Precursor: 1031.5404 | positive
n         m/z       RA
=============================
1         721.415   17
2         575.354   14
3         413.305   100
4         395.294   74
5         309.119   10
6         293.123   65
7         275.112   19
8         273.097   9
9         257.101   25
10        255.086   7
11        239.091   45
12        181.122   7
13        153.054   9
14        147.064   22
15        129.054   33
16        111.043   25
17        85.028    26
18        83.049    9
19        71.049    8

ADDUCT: [M+H-H2O]+
NEUTRAL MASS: 1048.5454
FORMULA: C51H84O22
FRAGMENTS: 293.123 C12H21O8+, 129.054 C6H9O3+, 85.028 C4H5O2+
GROUPS: alcohol, methoxy, glycoside, steroid-type tetracycle
SMILES: COC1(CCC(C)COC2OC(CO)C(O)C(O)C2O)OC2CC3C4CC=C5CC(OC6OC(CO)C(OC7OC(CO)C(O)C7O)C(OC7OC(C)C(O)C(O)C7O)C6O)CCC5(C)C4CCC3(C)C2C1C
REPORTED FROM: Paris polyphylla
INSTRUMENT: Orbitrap ID-X
COLLISION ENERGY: NCE 20
